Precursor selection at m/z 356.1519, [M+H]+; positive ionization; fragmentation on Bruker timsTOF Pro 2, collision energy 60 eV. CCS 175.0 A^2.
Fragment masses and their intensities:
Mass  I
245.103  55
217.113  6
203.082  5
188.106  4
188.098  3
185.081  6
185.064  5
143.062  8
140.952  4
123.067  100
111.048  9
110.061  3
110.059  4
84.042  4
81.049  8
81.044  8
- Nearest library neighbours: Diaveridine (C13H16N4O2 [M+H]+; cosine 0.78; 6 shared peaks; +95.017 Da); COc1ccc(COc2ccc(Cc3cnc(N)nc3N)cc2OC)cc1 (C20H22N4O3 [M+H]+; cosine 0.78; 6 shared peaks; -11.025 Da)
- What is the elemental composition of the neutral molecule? C18H18FN5O2
- What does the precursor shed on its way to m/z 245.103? C6H6FN
- Best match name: 5-({4-[(3-fluoropyridin-4-yl)methoxy]-3-methoxyphenyl}methyl)pyrimidine-2,4-diamine
- Putative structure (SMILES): COc1cc(Cc2cnc(N)nc2N)ccc1OCc1ccncc1F
